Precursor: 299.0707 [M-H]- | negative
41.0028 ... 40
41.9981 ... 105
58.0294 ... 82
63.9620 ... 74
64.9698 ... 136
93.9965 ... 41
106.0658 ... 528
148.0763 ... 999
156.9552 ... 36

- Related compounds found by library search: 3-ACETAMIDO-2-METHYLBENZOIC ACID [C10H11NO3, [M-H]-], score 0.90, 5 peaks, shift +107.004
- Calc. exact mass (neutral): 300.0780
- Molecular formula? C12H16N2O5S
- Rings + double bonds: 6
- Canonical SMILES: CN(CC(=O)O)S(=O)(=O)c1cc(NC(C)=O)ccc1C
- Which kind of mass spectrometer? Orbitrap ID-X
- Collision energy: NCE 60
